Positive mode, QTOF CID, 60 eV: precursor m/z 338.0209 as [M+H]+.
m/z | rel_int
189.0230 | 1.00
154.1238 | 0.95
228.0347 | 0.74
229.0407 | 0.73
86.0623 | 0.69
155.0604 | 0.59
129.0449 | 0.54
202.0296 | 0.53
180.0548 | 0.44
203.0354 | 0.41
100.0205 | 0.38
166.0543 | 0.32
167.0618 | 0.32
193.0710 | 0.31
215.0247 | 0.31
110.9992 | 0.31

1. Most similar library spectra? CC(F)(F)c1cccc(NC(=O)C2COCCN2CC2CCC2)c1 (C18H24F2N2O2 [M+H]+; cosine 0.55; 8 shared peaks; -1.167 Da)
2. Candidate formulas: C16H4FN3O5 (+0.4 ppm), C13H9Cl2N5O2 (+0.9 ppm), C8H14ClF2N3O3S2 (+0.9 ppm), C15H9ClFNO5 (-5.1 ppm); 102 CHNOPSFCl formulas within 10 ppm
3. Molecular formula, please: C13H9Cl2N5O2
4. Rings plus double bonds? 11
5. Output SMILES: O=C(O)Cn1cc(C=C(Cl)c2nc3cc(Cl)ccc3[nH]2)nn1
